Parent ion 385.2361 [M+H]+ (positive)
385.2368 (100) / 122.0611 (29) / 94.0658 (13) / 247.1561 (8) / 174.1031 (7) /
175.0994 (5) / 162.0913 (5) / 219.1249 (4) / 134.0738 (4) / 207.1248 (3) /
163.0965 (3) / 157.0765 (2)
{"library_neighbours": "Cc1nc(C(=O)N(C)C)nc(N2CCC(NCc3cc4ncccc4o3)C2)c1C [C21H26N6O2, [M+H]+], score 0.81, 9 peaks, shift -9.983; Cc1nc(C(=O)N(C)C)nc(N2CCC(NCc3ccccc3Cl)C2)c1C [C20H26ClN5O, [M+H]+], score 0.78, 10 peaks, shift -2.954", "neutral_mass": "384.2274", "formula": "C20H28N6O2", "fragments": "247.1561 C13H19N4O+, 219.1249 C11H15N4O+, 207.1248 C10H15N4O+, 175.0994 C9H11N4+, 174.1031 C10H12N3+, 162.0913 C10H12NO+, 122.0611 C7H8NO+, 94.0658 C6H8N+", "groups": "amide; secondary amine; pyrrolidine; pyrimidine", "smiles": "Cc1nc(C(=O)N(C)C)nc(N2CCC(NCc3cc(C4CC4)no3)C2)c1C", "instrument": "Bruker timsTOF Pro 2", "collision_energy": "stepped 20/40/60 eV"}
